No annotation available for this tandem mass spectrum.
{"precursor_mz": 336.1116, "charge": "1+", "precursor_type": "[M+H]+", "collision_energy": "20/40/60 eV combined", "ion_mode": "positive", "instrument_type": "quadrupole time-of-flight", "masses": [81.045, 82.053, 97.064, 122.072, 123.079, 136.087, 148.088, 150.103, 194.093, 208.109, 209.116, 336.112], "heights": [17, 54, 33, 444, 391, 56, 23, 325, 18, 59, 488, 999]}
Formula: C16H18ClN3O3. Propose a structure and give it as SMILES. COC(=O)C1CCc2nnc(COc3ccc(Cl)cc3)n2CC1.
